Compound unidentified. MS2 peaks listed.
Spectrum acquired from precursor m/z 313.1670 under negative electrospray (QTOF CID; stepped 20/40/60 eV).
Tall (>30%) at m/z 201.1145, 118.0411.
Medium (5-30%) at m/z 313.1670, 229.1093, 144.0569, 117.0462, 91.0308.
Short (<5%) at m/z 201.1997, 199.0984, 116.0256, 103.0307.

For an [M-H]- ion, the uncharged species has mass 313.1670 + 1.0073 = 314.1743 Da.
Within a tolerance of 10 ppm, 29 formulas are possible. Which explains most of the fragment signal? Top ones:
C17H22N4O2 0.0 ppm, 99%
C10H19FN10O +4.9 ppm, 99%
C15H27N2O3P -5.3 ppm, 99%
C15H21F3N4 +7.8 ppm, 99%
C13H18N10 +8.5 ppm, 99%
C17H22N4O2 or C13H18N10? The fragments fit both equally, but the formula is C17H22N4O2 (0.0 ppm, RDBE 9).
The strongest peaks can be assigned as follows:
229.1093 C12H13N4O-, loss of C5H8O
201.1145 C11H13N4-, loss of C6H8O2
144.0569 C8H6N3-, loss of C9H15NO2
118.0411 C6H4N3-, loss of C11H17NO2
117.0462 C7H5N2-, loss of C10H16N2O2
91.0308 C5H3N2-, loss of C12H18N2O2
The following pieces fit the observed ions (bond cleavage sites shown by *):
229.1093 *C(=O)N1CCC(Nc2ccc(C#N)cn2)CC1
201.1145 *N1CCC(Nc2ccc(C#N)cn2)CC1
118.0411 *Nc1ccc(C#N)cn1
91.0308 *Nc1ccc(*)cn1
We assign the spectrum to 6-{[1-(2-cyclopropyl-2-hydroxypropanoyl)piperidin-4-yl]amino}pyridine-3-carbonitrile, formula C17H22N4O2, SMILES CC(O)(C(=O)N1CCC(Nc2ccc(C#N)cn2)CC1)C1CC1.
